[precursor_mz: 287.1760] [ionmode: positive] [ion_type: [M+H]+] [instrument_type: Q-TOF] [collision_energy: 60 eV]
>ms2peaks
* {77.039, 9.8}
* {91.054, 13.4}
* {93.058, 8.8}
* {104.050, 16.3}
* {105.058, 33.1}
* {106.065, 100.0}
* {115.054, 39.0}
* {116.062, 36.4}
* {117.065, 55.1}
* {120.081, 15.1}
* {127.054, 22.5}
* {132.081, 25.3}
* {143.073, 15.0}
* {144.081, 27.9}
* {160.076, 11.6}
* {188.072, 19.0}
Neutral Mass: 286.1681
Precursor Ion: C17H23N2O2+
Fragments: 188.072 C11H10NO2+; 144.081 C10H10N+; 132.081 C9H10N+; 127.054 C10H7+; 116.062 C9H8+; 115.054 C9H7+; 106.065 C7H8N+; 105.058 C7H7N+
Formula: C17H22N2O2
Smiles: O=C1CCCc2cc(C(=O)NC3CCCCC3)ccc2N1
